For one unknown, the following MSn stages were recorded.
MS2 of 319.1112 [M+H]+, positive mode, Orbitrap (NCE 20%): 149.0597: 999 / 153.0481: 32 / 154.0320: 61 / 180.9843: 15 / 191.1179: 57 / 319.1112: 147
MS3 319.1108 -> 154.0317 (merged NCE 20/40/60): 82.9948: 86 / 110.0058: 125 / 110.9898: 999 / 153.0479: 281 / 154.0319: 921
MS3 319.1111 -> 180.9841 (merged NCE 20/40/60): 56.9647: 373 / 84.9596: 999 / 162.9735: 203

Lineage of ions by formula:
C16H19N2O3S+ -(C9H11NO2)-> C7H8NOS+
Question: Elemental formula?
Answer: C16H18N2O3S
Question: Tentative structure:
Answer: COc1c(C)cccc1C(=O)NCCNC(=O)c1cccs1
Question: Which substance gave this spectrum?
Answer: N-(2-{[(2-methoxy-3-methylphenyl)carbonyl]amino}ethyl)thiophene-2-carboxamide
